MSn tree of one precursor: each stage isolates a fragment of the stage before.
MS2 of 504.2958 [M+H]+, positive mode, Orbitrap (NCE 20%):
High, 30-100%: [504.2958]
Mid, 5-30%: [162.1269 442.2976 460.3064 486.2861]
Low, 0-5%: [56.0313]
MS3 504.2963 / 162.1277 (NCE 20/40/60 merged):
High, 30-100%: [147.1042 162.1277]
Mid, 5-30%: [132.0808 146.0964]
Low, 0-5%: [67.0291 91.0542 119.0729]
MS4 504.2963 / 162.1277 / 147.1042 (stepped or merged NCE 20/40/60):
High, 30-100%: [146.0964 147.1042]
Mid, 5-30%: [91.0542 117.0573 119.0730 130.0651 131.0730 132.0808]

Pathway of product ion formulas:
C29H38N5O3+, minus C18H22N4O3 gives C11H16N+, minus CH3 gives C10H13N+
- Formula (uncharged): C29H37N5O3
- Please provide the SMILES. CCc1cc(CCC2(C3CCCC3)CC(O)=C(Cc3nc4nc(C)cc(C)n4n3)C(=O)O2)cc(CC)n1
- Compound: Filibuvir
